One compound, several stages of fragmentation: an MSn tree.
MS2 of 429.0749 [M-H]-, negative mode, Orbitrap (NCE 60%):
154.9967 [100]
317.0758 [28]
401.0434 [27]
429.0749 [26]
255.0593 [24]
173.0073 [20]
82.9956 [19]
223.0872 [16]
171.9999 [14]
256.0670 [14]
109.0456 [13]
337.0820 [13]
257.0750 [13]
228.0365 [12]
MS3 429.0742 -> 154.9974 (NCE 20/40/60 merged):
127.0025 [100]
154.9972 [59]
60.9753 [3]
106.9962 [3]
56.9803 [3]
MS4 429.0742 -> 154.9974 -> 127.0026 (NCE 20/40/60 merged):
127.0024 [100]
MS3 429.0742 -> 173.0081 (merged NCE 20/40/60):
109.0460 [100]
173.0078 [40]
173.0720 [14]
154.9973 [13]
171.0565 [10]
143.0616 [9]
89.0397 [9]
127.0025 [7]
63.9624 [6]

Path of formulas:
C21H18FN2O3S2- -(C14H14N2O2S)-> C7H4FOS- -(CO)-> C6H4FS-
C21H18FN2O3S2- -(C14H12N2OS)-> C7H6FO2S-
FORMULA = C21H19FN2O3S2
SMILES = Cc1cc(F)ccc1S(=O)(=O)Nc1ccc2c(c1)N(C(=O)c1cccs1)CCC2
